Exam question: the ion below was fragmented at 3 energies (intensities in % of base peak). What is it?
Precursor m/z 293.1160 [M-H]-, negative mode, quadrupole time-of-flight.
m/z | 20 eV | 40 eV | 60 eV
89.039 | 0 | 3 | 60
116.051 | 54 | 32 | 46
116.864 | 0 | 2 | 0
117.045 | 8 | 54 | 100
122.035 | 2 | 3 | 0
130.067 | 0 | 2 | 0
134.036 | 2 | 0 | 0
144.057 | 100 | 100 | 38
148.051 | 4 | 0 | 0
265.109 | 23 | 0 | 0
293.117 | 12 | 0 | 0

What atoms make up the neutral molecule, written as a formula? C15H14N6O
Top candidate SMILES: O=C(c1cc[nH]n1)N1CC(n2cc(-c3ccccc3)nn2)C1
